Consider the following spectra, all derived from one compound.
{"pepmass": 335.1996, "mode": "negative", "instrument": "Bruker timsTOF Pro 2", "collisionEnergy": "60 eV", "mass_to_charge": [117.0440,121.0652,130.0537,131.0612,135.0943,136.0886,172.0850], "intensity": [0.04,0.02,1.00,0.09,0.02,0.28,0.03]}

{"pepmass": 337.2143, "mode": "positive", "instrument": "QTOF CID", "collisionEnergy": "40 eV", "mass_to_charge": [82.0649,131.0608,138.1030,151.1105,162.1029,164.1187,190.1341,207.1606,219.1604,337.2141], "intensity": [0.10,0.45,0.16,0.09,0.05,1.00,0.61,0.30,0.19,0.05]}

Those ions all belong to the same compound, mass 336.2069 from 335.1996 as [M-H]-, 336.2070 from 337.2143 as [M+H]+.
Which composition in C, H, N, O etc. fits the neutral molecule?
C19H24N6
Can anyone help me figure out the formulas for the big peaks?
from the [M-H]- precursor, 136.0886 C7H10N3-; 131.0612 C8H7N2-; 130.0537 C8H6N2-; 117.0440 C7H5N2-
Can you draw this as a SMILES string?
CCc1nc(C)cc(N2CCN(Cc3nc4ccccc4[nH]3)CC2)n1
